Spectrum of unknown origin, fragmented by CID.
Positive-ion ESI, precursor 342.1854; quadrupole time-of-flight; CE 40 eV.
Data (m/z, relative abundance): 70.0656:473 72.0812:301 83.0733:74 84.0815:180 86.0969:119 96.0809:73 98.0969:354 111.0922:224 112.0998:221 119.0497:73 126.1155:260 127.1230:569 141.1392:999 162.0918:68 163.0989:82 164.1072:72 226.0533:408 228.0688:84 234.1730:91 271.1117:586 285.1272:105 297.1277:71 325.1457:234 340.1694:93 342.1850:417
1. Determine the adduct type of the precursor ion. [M+H]+
2. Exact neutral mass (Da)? 341.1773
3. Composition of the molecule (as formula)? C16H27N3O3S
4. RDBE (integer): 5
5. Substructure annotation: tertiary amine, sulfonamide, benzene ring, piperazine
6. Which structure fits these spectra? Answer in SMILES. CC1CN(C)CCN1CCOc1ccc(S(=O)(=O)N(C)C)cc1
